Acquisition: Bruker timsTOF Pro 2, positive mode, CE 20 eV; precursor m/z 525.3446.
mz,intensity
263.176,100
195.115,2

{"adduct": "[2M+H]+", "formula": "C15H22N2O2", "smiles": "C1(C(=O)N2CC3(CC3)C2)CC(=O)N(C2CCCC2)C1"}
